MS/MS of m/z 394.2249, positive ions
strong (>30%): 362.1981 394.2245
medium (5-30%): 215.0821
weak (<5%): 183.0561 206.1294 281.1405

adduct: [M+H]+
neutral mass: 393.2165
candidate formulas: C10H30F2N9O3P (-0.3 ppm), C22H27N5O2 (+2.9 ppm), C18H32FNO7 (+3.4 ppm), C17H36N3O3PS (-9.9 ppm); 46 CHNOPSFCl formulas within 10 ppm
formula: C22H27N5O2
fragments: 362.1981 C21H24N5O+; 215.0821 C12H11N2O2+
groups: amide; methoxy; benzene ring; piperidine; imidazole; pyrazole
smiles: COCc1c(C(=O)N2CCC(Cc3nccn3C)CC2)cnn1-c1ccccc1
instrument: Bruker timsTOF Pro 2
collision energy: 20 eV
ccs: 193.5
